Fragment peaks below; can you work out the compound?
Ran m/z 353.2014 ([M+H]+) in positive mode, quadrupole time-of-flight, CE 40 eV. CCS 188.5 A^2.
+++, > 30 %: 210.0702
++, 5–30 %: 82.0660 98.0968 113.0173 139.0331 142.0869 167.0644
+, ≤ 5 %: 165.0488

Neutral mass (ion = [M+H]+): 353.2014 - 1.0073 = 352.1941 Da.
37 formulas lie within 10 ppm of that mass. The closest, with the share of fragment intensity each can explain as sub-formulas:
C17H28N4O2S +2.3 ppm, 97%
C16H30ClFN2O3 +3.5 ppm, 94%
C15H30FN2O4P +4.0 ppm, 70%
With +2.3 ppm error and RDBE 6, C17H28N4O2S fits the fragments better than the alternatives.
Product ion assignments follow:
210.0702 C9H12N3OS+, loss of C8H17NO
167.0644 C8H11N2S+, loss of C9H18N2O2
142.0869 C7H12NO2+, loss of C10H17N3S
139.0331 C6H7N2S+, loss of C11H22N2O2
113.0173 C4H5N2S+, loss of C13H24N2O2
98.0968 C6H12N+, loss of C11H17N3O2S
82.0660 C5H8N+, loss of C12H21N3O2S
Each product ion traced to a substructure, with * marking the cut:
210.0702 *C(=O)NC1CCN(c2nccs2)CC1
167.0644 *C1CCN(c2nccs2)CC1
142.0869 *OC1(C)CCN(C(*)=O)CC1
98.0968 *N1CCC(*)(C)CC1
Result: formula C17H28N4O2S, SMILES CCOC1(C)CCN(C(=O)NC2CCN(c3nccs3)CC2)CC1
